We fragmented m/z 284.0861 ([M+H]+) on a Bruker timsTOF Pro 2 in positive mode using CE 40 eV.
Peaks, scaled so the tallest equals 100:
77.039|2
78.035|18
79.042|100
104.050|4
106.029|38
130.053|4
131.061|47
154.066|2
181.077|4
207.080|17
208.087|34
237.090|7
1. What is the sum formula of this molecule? C15H13N3OS
2. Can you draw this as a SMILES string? CSCc1cccc(-c2noc(-c3ccncc3)n2)c1
